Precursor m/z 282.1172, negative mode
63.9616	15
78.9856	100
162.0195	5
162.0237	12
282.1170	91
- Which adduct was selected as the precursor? [M-H]-
- Neutral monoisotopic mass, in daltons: 283.1242
- Give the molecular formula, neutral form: C14H21NO3S
- Interpreted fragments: 162.0237 C5H8NO3S-; 78.9856 CH3O2S-; 63.9616 O2S-
- how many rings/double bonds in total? 5
- Molecular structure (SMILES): CC(C)(C(=O)NCCCS(C)(=O)=O)c1ccccc1
- MS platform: Bruker timsTOF Pro 2
- Which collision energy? stepped 20/40/60 eV
- CCS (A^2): 165.9
